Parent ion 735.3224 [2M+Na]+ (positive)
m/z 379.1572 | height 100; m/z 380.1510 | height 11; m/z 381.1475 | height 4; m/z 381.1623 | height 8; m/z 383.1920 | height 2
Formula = C19H24N4OS
Fragments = 379.1572 C19H24N4NaOS+
Instrument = Bruker timsTOF Pro 2
Collision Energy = 20 eV
Ccs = 267.3
